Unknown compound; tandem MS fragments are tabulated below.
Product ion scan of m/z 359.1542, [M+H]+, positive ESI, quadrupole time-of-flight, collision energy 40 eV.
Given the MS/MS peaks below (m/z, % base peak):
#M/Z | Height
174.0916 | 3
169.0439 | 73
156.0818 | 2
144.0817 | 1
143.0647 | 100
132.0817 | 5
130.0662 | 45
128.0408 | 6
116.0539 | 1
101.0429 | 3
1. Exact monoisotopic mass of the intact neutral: 358.1463
2. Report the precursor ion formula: C18H23N4O2S+
3. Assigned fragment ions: 169.0439 C7H9N2OS+, 143.0647 C6H11N2S+, 130.0662 C9H8N+
4. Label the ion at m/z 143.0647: C6H11N2S+
5. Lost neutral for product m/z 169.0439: C11H14N2O
6. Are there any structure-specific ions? 130.0662 = indolylmethyl (quinolinium)
7. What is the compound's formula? C18H22N4O2S
8. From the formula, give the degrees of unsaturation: 10
9. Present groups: alcohol; urea; benzene ring; indole; thiazole
10. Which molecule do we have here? 3-(4-ethyl-5-methyl-1,3-thiazol-2-yl)-1-[1-hydroxy-3-(1H-indol-3-yl)propan-2-yl]urea
11. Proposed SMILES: CCc1nc(NC(=O)NC(CO)Cc2c[nH]c3ccccc23)sc1C
